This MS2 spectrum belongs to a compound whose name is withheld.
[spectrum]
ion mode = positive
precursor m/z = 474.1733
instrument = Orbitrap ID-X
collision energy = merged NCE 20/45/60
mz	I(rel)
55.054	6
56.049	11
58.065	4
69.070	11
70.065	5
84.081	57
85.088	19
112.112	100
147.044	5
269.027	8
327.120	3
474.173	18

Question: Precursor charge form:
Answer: [M+H]+
Question: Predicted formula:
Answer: C28H27NO4S
Question: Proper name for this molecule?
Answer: raloxifene
Question: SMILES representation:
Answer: O=C(c1ccc(OCCN2CCCCC2)cc1)c1c(-c2ccc(O)cc2)sc2cc(O)ccc12
